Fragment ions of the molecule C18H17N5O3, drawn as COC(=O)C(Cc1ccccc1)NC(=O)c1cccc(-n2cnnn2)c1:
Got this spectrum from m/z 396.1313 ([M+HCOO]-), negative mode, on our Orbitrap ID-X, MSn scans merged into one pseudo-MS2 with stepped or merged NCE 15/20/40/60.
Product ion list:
large | 116.0375 / 117.0452 / 350.1235 [C18H16N5O3-]
medium | 144.0324 / 155.0481 / 230.0560 / 290.0929 / 318.0972
